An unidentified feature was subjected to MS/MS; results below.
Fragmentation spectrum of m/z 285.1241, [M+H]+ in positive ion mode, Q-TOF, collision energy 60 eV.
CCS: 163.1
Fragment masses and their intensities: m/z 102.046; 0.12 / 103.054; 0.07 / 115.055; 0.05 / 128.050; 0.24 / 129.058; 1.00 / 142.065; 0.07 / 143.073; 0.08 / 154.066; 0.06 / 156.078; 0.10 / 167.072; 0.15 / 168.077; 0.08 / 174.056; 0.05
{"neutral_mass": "284.1161", "precursor_ion": "C16H17N2O3+", "fragments": "129.058 C9H7N+, 128.050 C9H6N+", "formula": "C16H16N2O3", "rdbe": "10", "groups": "carboxylic acid; amide; benzene ring; pyridine", "smiles": "CC(C(=O)O)N(C(=O)c1cccc2ccncc12)C1CC1"}
